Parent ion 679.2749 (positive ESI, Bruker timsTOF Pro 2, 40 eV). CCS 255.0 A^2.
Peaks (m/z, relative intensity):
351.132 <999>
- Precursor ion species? [2M+Na]+
- Which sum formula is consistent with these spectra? C18H20N2O4
- Product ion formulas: 351.132 C18H20N2NaO4+
